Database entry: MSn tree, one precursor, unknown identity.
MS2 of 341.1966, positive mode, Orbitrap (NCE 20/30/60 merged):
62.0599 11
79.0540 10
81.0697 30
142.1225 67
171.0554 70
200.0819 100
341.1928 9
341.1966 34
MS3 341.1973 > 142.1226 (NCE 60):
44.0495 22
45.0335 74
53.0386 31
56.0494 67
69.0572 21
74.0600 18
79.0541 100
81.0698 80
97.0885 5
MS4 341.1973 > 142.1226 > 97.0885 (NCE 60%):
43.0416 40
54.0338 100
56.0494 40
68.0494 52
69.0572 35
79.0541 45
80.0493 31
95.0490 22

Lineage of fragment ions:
C19H25N4O2+ -(C11H9N3O)-> C8H16NO+ -(C2H5O)-> C6H11N+
{"adduct": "[M+H]+", "formula": "C19H24N4O2", "smiles": "Cn1cc(NC(=O)N2CCOC3(CCCC3)C2)c(-c2ccccc2)n1"}
